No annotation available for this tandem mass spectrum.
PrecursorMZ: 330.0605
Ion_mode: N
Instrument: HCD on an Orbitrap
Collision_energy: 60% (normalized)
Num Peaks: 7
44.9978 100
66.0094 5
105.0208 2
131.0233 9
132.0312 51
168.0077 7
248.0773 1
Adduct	[M+HCOO]-
Formula	C10H12ClN5O3
Smiles	Nc1nc(Cl)nc2c1ncn2C1CC(O)C(CO)O1
Name	Cladribine
